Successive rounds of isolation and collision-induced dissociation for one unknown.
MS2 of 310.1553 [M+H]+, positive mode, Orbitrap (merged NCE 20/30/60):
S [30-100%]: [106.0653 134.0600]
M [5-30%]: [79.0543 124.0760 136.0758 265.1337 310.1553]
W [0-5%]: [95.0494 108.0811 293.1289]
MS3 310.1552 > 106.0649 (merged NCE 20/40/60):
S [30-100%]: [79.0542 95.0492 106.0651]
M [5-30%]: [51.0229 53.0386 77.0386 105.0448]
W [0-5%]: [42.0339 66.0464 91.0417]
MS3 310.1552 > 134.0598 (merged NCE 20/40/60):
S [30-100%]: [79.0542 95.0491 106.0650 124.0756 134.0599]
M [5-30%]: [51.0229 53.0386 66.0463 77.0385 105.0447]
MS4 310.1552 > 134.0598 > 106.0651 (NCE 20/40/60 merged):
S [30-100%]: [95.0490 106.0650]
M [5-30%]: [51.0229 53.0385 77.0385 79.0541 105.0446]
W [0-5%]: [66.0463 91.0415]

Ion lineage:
C18H20N3O2+ -(C11H12N2O2)-> C7H8N+
C18H20N3O2+ -(C10H12N2O)-> C8H8NO+ -(CO)-> C7H8N+
FORMULA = C18H19N3O2
SMILES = Cc1ccc(C(=O)N2Cc3ccccc3CC2C(N)=O)c(C)n1
